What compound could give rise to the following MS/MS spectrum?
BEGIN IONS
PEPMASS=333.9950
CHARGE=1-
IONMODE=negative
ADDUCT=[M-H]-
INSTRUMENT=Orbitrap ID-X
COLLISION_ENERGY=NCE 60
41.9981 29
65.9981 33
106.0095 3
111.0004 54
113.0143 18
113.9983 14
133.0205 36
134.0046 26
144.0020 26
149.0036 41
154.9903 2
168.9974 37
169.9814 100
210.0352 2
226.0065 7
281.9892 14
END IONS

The [M-H]- assignment implies a neutral mass of 333.9950 + 1.0073 = 335.0023 Da.
Mass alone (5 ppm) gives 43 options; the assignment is C15H8Cl2FN3O, error -1.7 ppm, RDBE 12.
Taking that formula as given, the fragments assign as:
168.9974 C7H3ClFN2-, loss of C8H4ClNO
149.0036 C8H4ClN-, loss of C7H3ClFN2O
144.0020 C6H4ClFN-, loss of C9H3ClN2O
133.0205 C7H2FN2-, loss of C8H5Cl2NO
111.0004 C6H4Cl-, loss of C9H3ClFN3O
106.0095 C6HFN-, loss of C9H6Cl2N2O
65.9981 C3NO-, loss of C12H7Cl2FN2
Substructure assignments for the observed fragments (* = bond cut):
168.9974 *C(*)=NNc1ccc(F)c(Cl)c1
144.0020 *Nc1ccc(F)c(Cl)c1
111.0004 *c1ccc(Cl)cc1
106.0095 *Nc1ccc(F)c(*)c1
Taken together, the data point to SC99 (C15H8Cl2FN3O; N#CC(=NNc1ccc(F)c(Cl)c1)C(=O)c1ccc(Cl)cc1).
